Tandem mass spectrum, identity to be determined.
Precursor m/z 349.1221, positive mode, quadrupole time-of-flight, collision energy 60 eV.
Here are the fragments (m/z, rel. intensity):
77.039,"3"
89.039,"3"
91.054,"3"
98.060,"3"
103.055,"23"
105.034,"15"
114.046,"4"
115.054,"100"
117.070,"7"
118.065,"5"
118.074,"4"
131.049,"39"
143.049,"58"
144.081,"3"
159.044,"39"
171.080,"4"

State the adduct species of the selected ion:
[M+H]+
Chemical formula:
C17H20N2O4S
Assigned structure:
CCOc1ccc(S(=O)(=O)NC2CC(=O)N(C)C2)c2ccccc12
